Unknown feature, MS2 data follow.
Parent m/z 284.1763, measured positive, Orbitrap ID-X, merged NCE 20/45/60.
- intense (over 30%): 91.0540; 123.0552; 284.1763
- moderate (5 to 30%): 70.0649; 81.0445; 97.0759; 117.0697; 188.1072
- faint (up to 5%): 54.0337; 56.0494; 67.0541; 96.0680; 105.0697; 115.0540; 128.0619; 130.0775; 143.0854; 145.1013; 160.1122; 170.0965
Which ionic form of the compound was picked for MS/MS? [M+H]+
Are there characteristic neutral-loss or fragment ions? 91.0540 = benzyl/tropylium; 70.0649 = pyrrolinium (proline/pyrrolidine immonium)
What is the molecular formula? C17H21N3O
What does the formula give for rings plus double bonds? 9
Inferred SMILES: Cc1cc(C(=O)N2CCCC2Cc2ccccc2)n(C)n1
